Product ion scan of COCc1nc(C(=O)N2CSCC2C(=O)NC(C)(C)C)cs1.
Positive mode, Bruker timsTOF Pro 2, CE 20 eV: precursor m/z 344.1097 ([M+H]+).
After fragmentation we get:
243.026:999
271.021:385
156.012:265
245.023:100
273.018:50
344.110:35
CCS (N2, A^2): 178.4
